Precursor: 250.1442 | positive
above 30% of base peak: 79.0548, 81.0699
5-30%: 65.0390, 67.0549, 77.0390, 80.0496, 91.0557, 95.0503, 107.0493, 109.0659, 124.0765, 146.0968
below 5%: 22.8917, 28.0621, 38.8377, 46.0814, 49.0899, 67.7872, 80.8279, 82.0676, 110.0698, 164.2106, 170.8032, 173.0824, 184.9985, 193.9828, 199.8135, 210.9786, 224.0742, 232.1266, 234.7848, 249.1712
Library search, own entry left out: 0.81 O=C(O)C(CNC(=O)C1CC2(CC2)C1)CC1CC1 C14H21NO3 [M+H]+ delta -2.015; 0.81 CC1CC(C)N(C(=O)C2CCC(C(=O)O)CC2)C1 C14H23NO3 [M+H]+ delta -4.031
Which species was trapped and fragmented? [M+H]+
Composition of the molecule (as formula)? C14H19NO3
Molecular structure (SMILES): C=C1CC(C)(C(=O)NC2CC2C2CC2C(=O)O)C1
Instrument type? Bruker timsTOF Pro 2
Energy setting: 40 eV
